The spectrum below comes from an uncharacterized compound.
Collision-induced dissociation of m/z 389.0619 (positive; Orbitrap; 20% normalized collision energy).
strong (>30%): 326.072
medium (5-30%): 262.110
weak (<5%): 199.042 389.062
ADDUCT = [M+H]+
PRECURSOR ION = C18H17N2O4S2+
FRAGMENTS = 326.072 C17H14N2O3S+
FORMULA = C18H16N2O4S2
GROUPS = amide; sulfonamide; benzene ring; pyridine
SMILES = C[S+]([O-])Cc1cccc(C(=O)NS(=O)(=O)c2cccc3ncccc23)c1
